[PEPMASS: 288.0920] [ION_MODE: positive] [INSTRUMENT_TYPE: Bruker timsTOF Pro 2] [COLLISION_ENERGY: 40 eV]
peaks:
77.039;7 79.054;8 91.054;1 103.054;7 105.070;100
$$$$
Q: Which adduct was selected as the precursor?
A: [M+H]+
Q: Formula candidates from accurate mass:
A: C13H13N5OS (+2.2 ppm), C9H18FNO6S (+2.9 ppm), C7H15F2N5O3S (-5.7 ppm); 36 CHNOPSFCl formulas within 10 ppm
Q: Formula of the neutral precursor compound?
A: C13H13N5OS
Q: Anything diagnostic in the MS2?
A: 77.039 = phenyl
Q: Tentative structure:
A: c1ccc(CCSc2nnc(Cn3cncn3)o2)cc1
Q: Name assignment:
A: 2-[(2-phenylethyl)sulfanyl]-5-[(1H-1,2,4-triazol-1-yl)methyl]-1,3,4-oxadiazole
